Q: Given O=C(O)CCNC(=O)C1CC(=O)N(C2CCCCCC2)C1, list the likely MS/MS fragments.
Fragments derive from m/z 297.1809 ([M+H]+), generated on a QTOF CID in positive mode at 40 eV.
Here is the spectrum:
strong (>30%): 112.0399 [C5H6NO2+] 154.0506 [C7H8NO3+]
medium (5-30%): 84.0449 [C4H6NO+] 97.1013 [C7H13+] 111.0556 [C5H7N2O+] 126.0558 [C6H8NO2+] 126.1280 [C8H16N+] 129.0667 [C5H9N2O2+] 130.0514 [C5H8NO3+] 141.0675 [C6H9N2O2+] 183.0771 [C8H11N2O3+]
weak (<5%): 100.0398 [C4H6NO2+] 165.0670 [C8H9N2O2+] 172.0597 [C7H10NO4+]
